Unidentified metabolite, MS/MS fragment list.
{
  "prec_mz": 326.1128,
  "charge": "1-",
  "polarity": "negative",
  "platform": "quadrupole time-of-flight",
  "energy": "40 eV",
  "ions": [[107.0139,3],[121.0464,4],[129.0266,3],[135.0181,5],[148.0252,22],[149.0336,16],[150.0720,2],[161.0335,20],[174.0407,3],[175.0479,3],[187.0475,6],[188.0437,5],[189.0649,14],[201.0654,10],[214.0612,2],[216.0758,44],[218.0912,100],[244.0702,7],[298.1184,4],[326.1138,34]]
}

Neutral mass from [M-H]-: 326.1128 + 1.0073 = 327.1201 Da.
Elemental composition C15H16F3N3O2 (+1.9 ppm, RDBE 8), picked from 52 formulas within 10 ppm.
Which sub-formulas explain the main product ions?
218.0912 C9H11F3N3-, loss of C6H4O2
216.0758 C9H9F3N3-, loss of C6H6O2
161.0335 C6H4F3N2-, loss of C9H11NO2
149.0336 C5H4F3N2-, loss of C10H11NO2
148.0252 C5H3F3N2-, loss of C10H12NO2
Here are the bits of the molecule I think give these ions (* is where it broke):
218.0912 *N1CCCC(c2cc(C(F)(F)F)[nH]n2)C1
216.0758 *N1CCCC(c2cc(C(F)(F)F)[nH]n2)C1
149.0336 *C(*)c1cc(C(F)(F)F)[nH]n1
148.0252 *C(*)c1cc(C(F)(F)F)[nH]n1
The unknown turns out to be 1-(5-methylfuran-2-carbonyl)-3-[5-(trifluoromethyl)-1H-pyrazol-3-yl]piperidine; its formula is C15H16F3N3O2 and its SMILES is Cc1ccc(C(=O)N2CCCC(c3cc(C(F)(F)F)[nH]n3)C2)o1.
